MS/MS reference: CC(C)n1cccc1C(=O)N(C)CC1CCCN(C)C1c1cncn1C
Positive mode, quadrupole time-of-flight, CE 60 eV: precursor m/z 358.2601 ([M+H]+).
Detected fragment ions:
80.050 5 C5H6N+
83.061 8 C4H7N2+
94.030 71 C5H4NO+
94.066 9 C6H8N+
95.061 5 C5H7N2+
95.074 7 C6H9N+
108.082 4 C7H10N+
110.097 100 C7H12N+
121.077 2 C7H9N2+
122.097 3 C8H12N+
135.093 5 C8H11N2+
136.077 31 C8H10NO+
CCS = 187.7
